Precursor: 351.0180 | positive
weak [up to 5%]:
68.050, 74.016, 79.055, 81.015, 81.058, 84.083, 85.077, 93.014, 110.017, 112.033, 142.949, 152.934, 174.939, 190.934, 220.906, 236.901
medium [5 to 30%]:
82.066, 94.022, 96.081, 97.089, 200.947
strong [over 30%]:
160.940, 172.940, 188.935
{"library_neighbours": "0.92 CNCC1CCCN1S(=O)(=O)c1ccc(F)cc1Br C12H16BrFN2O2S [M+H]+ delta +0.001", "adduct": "[M+H]+", "formula": "C12H16BrFN2O2S", "diagnostic_ions": "84.083 = tetrahydropyridinium (piperidine type)", "smiles": "NCC1CCN(S(=O)(=O)c2c(F)cccc2Br)CC1", "instrument": "Bruker timsTOF Pro 2", "collision_energy": "60 eV", "ccs": "165.8"}
